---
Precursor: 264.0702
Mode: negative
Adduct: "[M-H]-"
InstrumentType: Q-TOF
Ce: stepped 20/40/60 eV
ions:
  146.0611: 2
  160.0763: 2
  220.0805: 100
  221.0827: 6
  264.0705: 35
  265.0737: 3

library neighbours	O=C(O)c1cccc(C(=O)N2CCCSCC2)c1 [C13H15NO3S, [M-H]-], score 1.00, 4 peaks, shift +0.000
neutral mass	265.0773
formula	C13H15NO3S
neutral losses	CO2 (carbon dioxide) to 220.0805
smiles	O=C(O)c1ccc(C(=O)N2CCCSCC2)cc1
